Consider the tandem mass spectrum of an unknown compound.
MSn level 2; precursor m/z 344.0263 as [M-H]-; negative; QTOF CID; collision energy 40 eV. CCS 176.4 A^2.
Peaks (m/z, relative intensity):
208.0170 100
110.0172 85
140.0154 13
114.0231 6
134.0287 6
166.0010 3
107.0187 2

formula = C14H8FN5O3S
groups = amide; nitro; benzene ring; pyridine; aryl fluoride
name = 4-fluoro-2-nitro-N-[5-(pyridin-2-yl)-1,3,4-thiadiazol-2-yl]benzamide
smiles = O=C(Nc1nnc(-c2ccccn2)s1)c1ccc(F)cc1[N+](=O)[O-]
